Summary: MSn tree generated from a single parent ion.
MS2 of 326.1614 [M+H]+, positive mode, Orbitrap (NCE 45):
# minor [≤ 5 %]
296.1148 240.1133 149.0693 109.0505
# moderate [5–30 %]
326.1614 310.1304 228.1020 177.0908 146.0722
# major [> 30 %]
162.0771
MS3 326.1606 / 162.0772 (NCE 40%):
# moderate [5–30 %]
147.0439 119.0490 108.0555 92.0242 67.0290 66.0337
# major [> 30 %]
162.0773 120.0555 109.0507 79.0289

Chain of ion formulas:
C17H20N5O2+, minus C10H12O2 gives C7H8N5+
Formula: C17H19N5O2
Smiles: COc1cc2c(cc1OC)CN(c1cc(C)nc3ncnn13)CC2
